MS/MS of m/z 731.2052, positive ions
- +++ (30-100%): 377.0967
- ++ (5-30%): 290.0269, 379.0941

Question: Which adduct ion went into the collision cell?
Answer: [2M+Na]+
Question: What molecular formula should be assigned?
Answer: C16H22N2O3S2
Question: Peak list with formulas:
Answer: 377.0967 C16H22N2NaO3S2+
Question: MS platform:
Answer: Bruker timsTOF Pro 2
Question: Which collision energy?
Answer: 60 eV
Question: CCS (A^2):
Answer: 263.1
